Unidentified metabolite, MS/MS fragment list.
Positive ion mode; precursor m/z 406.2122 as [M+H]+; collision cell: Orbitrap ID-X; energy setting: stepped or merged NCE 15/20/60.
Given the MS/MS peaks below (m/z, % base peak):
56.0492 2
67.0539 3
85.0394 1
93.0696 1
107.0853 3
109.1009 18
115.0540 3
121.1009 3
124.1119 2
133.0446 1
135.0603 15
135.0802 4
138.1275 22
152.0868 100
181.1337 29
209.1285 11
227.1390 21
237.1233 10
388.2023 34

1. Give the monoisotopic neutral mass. 405.2064
2. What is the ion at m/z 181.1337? C10H17N2O+
3. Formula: C21H28FN3O4
4. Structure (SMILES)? CC1CC(C)CC2(C1)NC(=O)N(CC(=O)NC(C)C(O)c1ccc(F)cc1)C2=O
